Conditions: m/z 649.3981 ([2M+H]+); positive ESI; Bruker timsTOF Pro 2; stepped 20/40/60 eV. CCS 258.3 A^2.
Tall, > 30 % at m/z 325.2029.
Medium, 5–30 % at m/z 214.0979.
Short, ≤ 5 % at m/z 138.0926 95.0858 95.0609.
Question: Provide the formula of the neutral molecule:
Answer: C19H24N4O
Question: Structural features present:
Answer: amide, aniline nitrogen, benzene ring, pyrrolidine, pyrazole
Question: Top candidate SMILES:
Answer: Cn1cc(CNc2ccc(C(=O)N3CC4CCCC4C3)cc2)cn1
Question: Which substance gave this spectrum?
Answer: 4-[(3aR,6aS)-octahydrocyclopenta[c]pyrrole-2-carbonyl]-N-[(1-methyl-1H-pyrazol-4-yl)methyl]aniline
